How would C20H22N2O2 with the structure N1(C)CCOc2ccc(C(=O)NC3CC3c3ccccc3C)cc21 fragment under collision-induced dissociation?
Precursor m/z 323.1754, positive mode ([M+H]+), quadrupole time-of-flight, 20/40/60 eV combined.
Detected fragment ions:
mass/charge:
91.0550,92.0506,120.0450,131.0861,133.0528,148.0762,176.0713
relative abundance:
4,5,10,5,6,40,100
Collision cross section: 185.3
